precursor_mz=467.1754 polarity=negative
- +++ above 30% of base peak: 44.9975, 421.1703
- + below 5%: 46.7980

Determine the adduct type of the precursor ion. [M+HCOO]-. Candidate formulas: C19H31FO7S (-0.6 ppm), C23H26N4O2S (-1.1 ppm), C18H26F4N4OS (+2.0 ppm); 81 CHNOPSFCl formulas within 5 ppm. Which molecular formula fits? C23H26N4O2S. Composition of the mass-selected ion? C24H27N4O4S-. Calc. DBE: 13. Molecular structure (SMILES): Cn1c(CNC(=O)C2CCc3sc(C(=O)N4CCCC4)cc3C2)nc2ccccc21. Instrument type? Orbitrap ID-X. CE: NCE 20.
